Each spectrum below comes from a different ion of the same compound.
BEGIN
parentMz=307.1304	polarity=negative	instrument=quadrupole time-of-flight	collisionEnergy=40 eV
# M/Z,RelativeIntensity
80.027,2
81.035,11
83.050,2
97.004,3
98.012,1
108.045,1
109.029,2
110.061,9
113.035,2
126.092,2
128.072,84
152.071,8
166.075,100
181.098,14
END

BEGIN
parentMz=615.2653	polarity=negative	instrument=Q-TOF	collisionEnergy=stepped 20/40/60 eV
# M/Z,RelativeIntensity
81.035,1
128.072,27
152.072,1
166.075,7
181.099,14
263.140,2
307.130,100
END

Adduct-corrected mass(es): 308.1377 from 307.1304 as [M-H]-; 308.1363 from 615.2653 as [2M-H]-.
Provide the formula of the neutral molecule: C15H20N2O5. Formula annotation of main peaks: from the [M-H]- precursor, 181.098 C9H13N2O2-; 166.075 C8H10N2O2-; 128.072 C6H10NO2-; 110.061 C6H8NO-; 81.035 C5H5O-. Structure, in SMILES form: C(C(=O)N1CCCC(C(=O)O)C1)N(C)C(=O)c1ccc(C)o1. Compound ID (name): 1-{2-[N-methyl-1-(5-methylfuran-2-yl)formamido]acetyl}piperidine-3-carboxylic acid.
